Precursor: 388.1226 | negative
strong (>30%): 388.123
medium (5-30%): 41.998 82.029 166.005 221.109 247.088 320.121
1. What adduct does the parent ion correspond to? [M-H]-
2. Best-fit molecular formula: C20H21ClFN3O2
3. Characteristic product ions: 41.998 = cyanate
4. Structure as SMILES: O=C(NCc1ccc(Cl)cc1)NCC1CC(=O)N(Cc2ccc(F)cc2)C1
5. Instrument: Orbitrap ID-X
6. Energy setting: NCE 20
